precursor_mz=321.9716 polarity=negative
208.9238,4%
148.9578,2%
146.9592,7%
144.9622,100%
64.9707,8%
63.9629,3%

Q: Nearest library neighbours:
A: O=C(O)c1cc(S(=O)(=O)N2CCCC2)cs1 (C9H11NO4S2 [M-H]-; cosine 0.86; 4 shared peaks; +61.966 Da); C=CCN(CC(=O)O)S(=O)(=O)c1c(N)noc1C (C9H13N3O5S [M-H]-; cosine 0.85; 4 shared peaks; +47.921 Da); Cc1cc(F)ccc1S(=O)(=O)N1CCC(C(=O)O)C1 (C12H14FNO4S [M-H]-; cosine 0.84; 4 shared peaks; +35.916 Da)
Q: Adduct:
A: [M-H]-
Q: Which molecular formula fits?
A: C11H11Cl2NO4S
Q: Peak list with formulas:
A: 208.9238 C6H3Cl2O2S-; 144.9622 C6H3Cl2-; 64.9707 HO2S-
Q: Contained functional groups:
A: carboxylic acid, sulfonamide, benzene ring, aryl chloride
Q: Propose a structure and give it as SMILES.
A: C=CCN(CC(=O)O)S(=O)(=O)c1cccc(Cl)c1Cl
Q: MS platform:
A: Bruker timsTOF Pro 2
Q: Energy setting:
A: 40 eV
Q: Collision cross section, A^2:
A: 164.8
